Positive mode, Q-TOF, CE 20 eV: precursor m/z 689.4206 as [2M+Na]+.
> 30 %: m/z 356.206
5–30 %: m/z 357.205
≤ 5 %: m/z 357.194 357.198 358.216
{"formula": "C17H27N5O2", "fragments": "356.206 C17H27N5NaO2+"}
